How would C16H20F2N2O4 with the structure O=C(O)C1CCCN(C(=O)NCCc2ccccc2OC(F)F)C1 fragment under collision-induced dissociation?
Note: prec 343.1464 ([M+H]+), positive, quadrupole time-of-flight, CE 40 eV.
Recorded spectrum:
Dominant (>30%): 84.0815 [C5H10N+],112.0765 [C6H10NO+],128.0714 [C6H10NO2+],130.0868 [C6H12NO2+]
Intermediate (5-30%): 120.0814,121.0654,131.0498,148.0764
